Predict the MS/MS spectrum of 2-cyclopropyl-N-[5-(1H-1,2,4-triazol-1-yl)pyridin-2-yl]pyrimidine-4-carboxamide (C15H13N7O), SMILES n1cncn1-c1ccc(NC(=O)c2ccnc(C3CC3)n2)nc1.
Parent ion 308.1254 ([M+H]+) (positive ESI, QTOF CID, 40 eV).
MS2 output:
+++ [> 30 %]: 119.061 [C7H7N2+] 188.057 [C8H6N5O+] | ++ [5–30 %]: 91.029 [C5H3N2+] 92.050 118.040 [C6H4N3+] 121.076 [C7H9N2+] 145.051 [C7H5N4+] | + [≤ 5 %]: 94.066 117.045 [C7H5N2+] 134.036 [C6H4N3O+] 161.046 163.062 253.120 280.129 [C14H14N7+] 290.118 [C15H12N7+]
